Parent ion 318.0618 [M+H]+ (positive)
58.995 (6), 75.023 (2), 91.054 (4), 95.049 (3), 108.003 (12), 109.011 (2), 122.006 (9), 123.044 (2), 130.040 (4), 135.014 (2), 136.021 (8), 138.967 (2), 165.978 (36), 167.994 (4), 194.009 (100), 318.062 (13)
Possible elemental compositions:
C10H14F3NO5S (+0.1 ppm), C16H15NO2S2 (+0.3 ppm), C16H7N5O3 (-1.2 ppm), C13H16FNO3S2 (-3.3 ppm); 36 CHNOPSFCl formulas within 5 ppm
Provide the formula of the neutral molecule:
C16H15NO2S2
Report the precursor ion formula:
C16H16NO2S2+
Propose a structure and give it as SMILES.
COc1ccc(OCCSc2nc3ccccc3s2)cc1
MS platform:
Orbitrap ID-X, MSn scans merged into one pseudo-MS2
Which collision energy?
merged NCE 20/30/40/60
